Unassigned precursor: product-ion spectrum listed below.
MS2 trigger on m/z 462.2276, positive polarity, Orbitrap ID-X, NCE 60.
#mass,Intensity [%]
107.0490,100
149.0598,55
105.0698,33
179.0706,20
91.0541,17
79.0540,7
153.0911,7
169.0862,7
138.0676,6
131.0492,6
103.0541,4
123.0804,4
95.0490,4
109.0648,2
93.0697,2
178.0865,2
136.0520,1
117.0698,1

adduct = [M+H]+
diagnostic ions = 91.0541 = benzyl/tropylium
formula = C28H31NO5
rdbe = 14
smiles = COc1cc(C(=O)N(CCCc2ccccc2)Cc2ccc(CC(=O)O)cc2)cc(OC)c1C
